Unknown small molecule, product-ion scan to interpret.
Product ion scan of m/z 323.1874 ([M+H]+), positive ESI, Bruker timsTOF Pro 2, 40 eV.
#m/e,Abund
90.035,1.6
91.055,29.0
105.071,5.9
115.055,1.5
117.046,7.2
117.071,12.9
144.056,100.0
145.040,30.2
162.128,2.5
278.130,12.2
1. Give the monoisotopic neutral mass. 322.1794
2. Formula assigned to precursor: C19H23N4O+
3. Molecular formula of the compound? C19H22N4O
4. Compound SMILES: CN(C)CC(Cc1ccccc1)NC(=O)c1cccc2cn[nH]c12
